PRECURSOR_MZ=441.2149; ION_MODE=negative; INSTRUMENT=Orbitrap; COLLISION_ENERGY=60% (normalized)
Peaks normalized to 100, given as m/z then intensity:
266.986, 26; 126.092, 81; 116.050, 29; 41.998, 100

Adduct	[M-H]-
Candidate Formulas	C23H30N4O5 (+1.3 ppm), C19H35FO10 (+1.7 ppm), C26H35ClN2S (+2.8 ppm), C18H31ClN8O3 (+3.2 ppm); 62 CHNOPSFCl formulas within 5 ppm
Formula	C23H30N4O5
Fragments	126.092 C7H12NO-; 41.998 CNO-
Smiles	CCC1(CC)NC(=O)N(CC(=O)N2CC(C(=O)N3CCCCC3)Oc3ccccc32)C1=O
